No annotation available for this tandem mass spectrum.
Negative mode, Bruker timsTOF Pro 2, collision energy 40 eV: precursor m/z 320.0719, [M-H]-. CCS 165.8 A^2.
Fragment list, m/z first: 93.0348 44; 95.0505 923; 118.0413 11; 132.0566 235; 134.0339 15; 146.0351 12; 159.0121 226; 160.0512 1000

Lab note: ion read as [M-H]-, so M = 320.0719 + 1.0073 = 321.0792 Da.
Formula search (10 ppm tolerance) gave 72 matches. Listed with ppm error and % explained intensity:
C14H12F5NO2 +1.1 ppm, 100%
C9H10F3N7O3 -1.7 ppm, 100%
C14H15N3O4S +2.6 ppm, 100%
No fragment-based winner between C14H15N3O4S and C14H12F5NO2; C14H15N3O4S is assigned (+2.6 ppm, RDBE 9).
Working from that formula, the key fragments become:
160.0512 C8H6N3O-, loss of C6H8O3S
159.0121 C6H7O3S-, loss of C8H7N3O
132.0566 C7H6N3-, loss of C7H8O4S
95.0505 C6H7O-, loss of C8H7N3O3S
93.0348 C6H5O-, loss of C8H9N3O3S
Which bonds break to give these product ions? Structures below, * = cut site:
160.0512 *N1c2ncccc2NC(=O)C1C
159.0121 *S(=O)(=O)c1cc(C)oc1C
95.0505 *c1cc(C)oc1C
93.0348 *c1cc(C)oc1C
Formula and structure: C14H15N3O4S; Cc1cc(S(=O)(=O)N2c3ncccc3NC(=O)C2C)c(C)o1
